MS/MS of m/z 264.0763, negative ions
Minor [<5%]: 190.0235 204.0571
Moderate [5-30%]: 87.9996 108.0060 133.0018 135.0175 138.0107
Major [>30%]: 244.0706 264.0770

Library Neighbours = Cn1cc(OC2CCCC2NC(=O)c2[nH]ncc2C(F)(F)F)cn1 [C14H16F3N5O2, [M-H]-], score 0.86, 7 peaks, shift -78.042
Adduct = [M-H]-
Formula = C10H11F4N3O
Groups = amide, piperidine, pyrazole, trifluoromethyl
Smiles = O=C(c1[nH]ncc1C(F)(F)F)N1CCC(F)CC1
Instrument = Bruker timsTOF Pro 2
Collision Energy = 20/40/60 eV combined
Ccs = 161.8
